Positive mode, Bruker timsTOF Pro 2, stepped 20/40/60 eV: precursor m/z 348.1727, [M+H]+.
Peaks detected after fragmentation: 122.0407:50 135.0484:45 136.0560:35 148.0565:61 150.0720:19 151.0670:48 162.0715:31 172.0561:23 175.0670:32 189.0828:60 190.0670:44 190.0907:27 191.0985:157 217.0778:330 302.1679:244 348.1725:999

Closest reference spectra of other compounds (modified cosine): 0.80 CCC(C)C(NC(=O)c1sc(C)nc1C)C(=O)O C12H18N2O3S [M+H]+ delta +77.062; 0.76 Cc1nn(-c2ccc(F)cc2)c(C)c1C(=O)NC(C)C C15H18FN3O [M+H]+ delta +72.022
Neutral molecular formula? C18H22FN3O3
Best-matching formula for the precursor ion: C18H23FN3O3+
Label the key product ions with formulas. 302.1679 C17H21FN3O+, 217.0778 C12H10FN2O+, 191.0985 C11H12FN2+, 189.0828 C11H10FN2+, 175.0670 C10H8FN2+
What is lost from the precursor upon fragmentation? CH2O2 (formic acid (or H2O + CO)) to 302.1679
Proposed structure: O=C(NC(CC(C)C)C(=O)O)c1c(C)nn(-c2ccc(F)cc2)c1C
